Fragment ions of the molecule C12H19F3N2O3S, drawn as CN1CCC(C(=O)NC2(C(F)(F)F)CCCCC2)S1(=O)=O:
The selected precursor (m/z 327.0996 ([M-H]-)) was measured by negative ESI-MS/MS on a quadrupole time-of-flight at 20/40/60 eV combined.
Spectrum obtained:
over 30%: 90.9864,134.0278,327.1002
5 to 30%: 263.1379
up to 5%: 63.9640
Collision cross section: 164.1
